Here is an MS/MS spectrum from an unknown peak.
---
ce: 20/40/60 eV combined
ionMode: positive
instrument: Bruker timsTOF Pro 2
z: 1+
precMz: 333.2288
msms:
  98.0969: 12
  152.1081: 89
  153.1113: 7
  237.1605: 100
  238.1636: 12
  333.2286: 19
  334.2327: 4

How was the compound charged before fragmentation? [M+H]+
What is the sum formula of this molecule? C18H28N4O2
Which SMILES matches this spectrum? c1c(C)nn(CC2CCCCN2C(=O)C2CC(=O)N(CC)C2)c1C
Compound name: 4-{2-[(3,5-dimethyl-1H-pyrazol-1-yl)methyl]piperidine-1-carbonyl}-1-ethylpyrrolidin-2-one
